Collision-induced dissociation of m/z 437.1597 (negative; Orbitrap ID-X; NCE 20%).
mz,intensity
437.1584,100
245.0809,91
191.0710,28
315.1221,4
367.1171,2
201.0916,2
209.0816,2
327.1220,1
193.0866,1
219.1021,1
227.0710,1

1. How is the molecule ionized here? [M-H]-
2. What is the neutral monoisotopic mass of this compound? 438.1679
3. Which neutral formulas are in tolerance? C20H33Cl2FN2OS (-1.1 ppm), C17H31Cl2F3N2O3 (+1.4 ppm), C14H30F3N4O4PS (-1.8 ppm), C25H26O7 (-2.0 ppm); 109 CHNOPSFCl formulas within 5 ppm
4. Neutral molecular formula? C25H26O7
5. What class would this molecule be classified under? Flavonoids / Flavones
6. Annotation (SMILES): C=C(C)C(O)Cc1c(O)cc(O)c2c(=O)c(CC=C(C)C)c(-c3ccc(O)cc3O)oc12
